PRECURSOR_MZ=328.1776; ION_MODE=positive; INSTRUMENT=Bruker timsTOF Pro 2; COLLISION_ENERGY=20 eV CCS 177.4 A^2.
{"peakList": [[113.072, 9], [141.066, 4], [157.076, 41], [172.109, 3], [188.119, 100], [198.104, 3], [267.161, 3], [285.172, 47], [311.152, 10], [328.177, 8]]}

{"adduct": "[M+H]+", "neutral_mass": "327.1695", "precursor_ion": "C17H22N5O2+", "fragments": "311.152 C17H19N4O2+, 285.172 C16H21N4O+, 188.119 C11H14N3+, 157.076 C10H9N2+, 113.072 C5H9N2O+", "neutral_losses": "H3N (ammonia) to 311.152; CHNO (isocyanic acid) to 285.172", "formula": "C17H21N5O2", "rdbe": "10", "groups": "amide; urea; benzene ring; pyrrolidine; pyrazole", "smiles": "CN(Cc1cc(-c2ccccc2)[nH]n1)C(=O)C1CCCN1C(N)=O"}
